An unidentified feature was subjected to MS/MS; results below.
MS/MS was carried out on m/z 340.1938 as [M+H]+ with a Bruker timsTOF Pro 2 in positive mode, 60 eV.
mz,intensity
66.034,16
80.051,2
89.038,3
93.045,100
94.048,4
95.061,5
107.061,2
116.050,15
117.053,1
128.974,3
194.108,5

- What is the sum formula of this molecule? C19H22FN5
- Which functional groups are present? tertiary amine; nitrile; benzene ring; pyrrolidine; pyrimidine
- Elucidated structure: CN(Cc1cccc(C#N)c1)CC1CC(F)CN1Cc1cncnc1
